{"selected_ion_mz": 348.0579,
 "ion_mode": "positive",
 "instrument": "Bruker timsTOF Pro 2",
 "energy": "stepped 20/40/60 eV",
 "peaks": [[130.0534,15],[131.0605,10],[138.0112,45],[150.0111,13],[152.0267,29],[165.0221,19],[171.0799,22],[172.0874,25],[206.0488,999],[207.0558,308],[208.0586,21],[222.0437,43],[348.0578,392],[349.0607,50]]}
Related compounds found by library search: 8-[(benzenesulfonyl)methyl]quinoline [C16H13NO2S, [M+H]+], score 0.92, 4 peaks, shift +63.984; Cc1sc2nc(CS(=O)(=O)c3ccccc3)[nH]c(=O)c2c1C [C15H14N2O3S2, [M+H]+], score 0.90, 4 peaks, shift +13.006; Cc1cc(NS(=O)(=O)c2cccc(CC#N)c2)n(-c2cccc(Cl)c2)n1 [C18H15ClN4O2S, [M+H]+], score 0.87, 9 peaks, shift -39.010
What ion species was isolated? [M+H]+
Possible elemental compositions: C11H11F2N5O4S (+1.9 ppm), C16H14ClN3O2S (+3.2 ppm), C8H10ClF4N7O2 (-4.1 ppm), C14H16ClFNO4P (+4.8 ppm), C13H9F4N3O4 (-6.6 ppm); 110 CHNOPSFCl formulas within 10 ppm
What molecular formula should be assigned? C16H14ClN3O2S
Precursor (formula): C16H15ClN3O2S+
Which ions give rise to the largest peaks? 206.0488 C10H9ClN3+
Output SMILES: Cn1c(CS(=O)(=O)c2ccccc2)nnc1-c1ccc(Cl)cc1
